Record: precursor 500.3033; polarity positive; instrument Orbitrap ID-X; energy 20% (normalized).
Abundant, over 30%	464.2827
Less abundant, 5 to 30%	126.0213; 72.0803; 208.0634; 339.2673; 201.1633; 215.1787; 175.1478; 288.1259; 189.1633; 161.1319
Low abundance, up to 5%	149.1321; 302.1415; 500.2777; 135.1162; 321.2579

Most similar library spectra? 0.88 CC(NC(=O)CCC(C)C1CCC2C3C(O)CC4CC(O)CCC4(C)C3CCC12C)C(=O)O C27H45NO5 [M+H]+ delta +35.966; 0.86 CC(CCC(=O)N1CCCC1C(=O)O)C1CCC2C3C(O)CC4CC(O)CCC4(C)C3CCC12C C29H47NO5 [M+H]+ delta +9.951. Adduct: [M+H]+. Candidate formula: C26H45NO6S. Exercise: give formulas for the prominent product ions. 464.2827 C26H42NO4S+; 339.2673 C24H35O+; 215.1787 C16H23+; 208.0634 C7H14NO4S+; 201.1633 C15H21+; 175.1478 C13H19+; 126.0213 C2H8NO3S+; 72.0803 C4H10N+. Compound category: Bile acids, alcohols and derivatives. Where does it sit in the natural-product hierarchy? Terpenoids; Steroids; Cholane steroids. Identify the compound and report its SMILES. CC(CCC(=O)NCCS(=O)(=O)O)C1CCC2C3C(O)CC4CC(O)CCC4(C)C3CCC12C. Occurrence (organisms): Homo sapiens.
